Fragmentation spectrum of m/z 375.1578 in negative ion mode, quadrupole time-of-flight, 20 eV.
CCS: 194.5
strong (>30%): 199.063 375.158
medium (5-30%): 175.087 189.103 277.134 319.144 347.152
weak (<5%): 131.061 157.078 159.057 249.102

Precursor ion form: [M-H]-
Identify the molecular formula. C20H20N6O2
Inferred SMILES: Cc1ccccc1-c1nnn(CC(=O)N2c3ccccc3NC(=O)C2(C)C)n1
